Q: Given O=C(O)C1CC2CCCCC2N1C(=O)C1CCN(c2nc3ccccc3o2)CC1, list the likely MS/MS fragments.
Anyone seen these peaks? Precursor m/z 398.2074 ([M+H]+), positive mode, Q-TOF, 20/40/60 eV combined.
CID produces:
Peak: 124.1126 / 5.1; Peak: 147.0556 / 38.1; Peak: 170.1181 / 5.4; Peak: 173.0716 / 13.3; Peak: 201.1026 / 38.2; Peak: 229.0981 / 31.4; Peak: 247.1083 / 8.1; Peak: 398.2083 / 100.0
